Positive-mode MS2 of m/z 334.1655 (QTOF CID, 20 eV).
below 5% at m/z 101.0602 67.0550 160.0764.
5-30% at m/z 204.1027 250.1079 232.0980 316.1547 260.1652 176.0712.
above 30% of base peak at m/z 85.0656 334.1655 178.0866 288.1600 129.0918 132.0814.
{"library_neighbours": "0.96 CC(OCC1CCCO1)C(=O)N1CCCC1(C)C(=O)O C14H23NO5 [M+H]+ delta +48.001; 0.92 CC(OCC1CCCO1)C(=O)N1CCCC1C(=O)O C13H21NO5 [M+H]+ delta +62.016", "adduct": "[M+H]+", "neutral_mass": "333.1576", "candidate_formulas": "C10H25ClFN5O4 (+0.9 ppm), C18H23NO5 (+1.8 ppm), C11H26ClF2N5S (+5.0 ppm), C11H20FN7O4 (+6.4 ppm); 37 CHNOPSFCl formulas within 10 ppm", "formula": "C18H23NO5", "precursor_ion": "C18H24NO5+", "fragments": "288.1600 C17H22NO3+, 250.1079 C13H16NO4+, 232.0980 C13H14NO3+, 204.1027 C12H14NO2+, 178.0866 C10H12NO2+, 132.0814 C9H10N+, 129.0918 C7H13O2+, 85.0656 C5H9O+", "neutral_losses": "CH2O2 (formic acid (or H2O + CO)) to 288.1600", "smiles": "CC(OCC1CCCO1)C(=O)N1CCc2ccccc2C1C(=O)O"}
